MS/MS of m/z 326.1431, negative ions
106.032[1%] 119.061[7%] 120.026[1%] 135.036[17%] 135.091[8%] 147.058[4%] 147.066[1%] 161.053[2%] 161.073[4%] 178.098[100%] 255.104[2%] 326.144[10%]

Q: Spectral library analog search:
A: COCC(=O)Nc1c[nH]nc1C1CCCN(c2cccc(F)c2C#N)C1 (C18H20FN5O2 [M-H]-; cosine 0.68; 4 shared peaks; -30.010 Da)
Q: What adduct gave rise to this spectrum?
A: [M-H]-
Q: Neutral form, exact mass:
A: 327.1495
Q: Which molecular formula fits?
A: C17H18FN5O
Q: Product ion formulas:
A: 178.098 C9H12N3O-; 161.073 C9H9N2O-; 147.058 C8H7N2O-; 135.036 C7H4FN2-; 119.061 C7H7N2-
Q: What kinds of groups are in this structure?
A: amide, aniline nitrogen, nitrile, benzene ring, pyrrolidine, pyrazole, aryl fluoride
Q: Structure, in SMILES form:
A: Cc1c(C2CN(c3ccc(F)cc3C#N)CC2C(N)=O)cnn1C
Q: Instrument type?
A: Bruker timsTOF Pro 2
Q: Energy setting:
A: stepped 20/40/60 eV
Q: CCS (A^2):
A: 180.4
